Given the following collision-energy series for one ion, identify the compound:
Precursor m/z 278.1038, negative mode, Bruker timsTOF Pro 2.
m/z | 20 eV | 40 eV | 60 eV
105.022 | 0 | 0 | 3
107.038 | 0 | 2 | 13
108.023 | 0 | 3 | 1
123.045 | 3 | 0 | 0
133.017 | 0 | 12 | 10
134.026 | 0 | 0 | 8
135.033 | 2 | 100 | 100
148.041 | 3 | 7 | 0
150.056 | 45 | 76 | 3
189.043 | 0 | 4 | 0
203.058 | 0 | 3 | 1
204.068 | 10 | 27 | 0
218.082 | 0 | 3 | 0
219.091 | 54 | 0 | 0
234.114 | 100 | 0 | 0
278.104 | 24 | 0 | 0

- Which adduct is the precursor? [M-H]-
- What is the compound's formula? C14H17NO5
- Structure, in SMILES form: COc1ccc(CNC(=O)C2(C(=O)O)CC2)cc1OC
